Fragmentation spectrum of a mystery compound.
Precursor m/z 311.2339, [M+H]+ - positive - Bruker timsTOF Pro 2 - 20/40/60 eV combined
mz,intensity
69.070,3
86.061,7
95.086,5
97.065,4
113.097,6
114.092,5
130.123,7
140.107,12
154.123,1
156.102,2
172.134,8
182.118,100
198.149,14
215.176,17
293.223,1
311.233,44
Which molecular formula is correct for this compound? C17H30N2O3. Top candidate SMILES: CC(CC(=O)NCC1(C)CCOCC1)NC(=O)C1CCCC1.
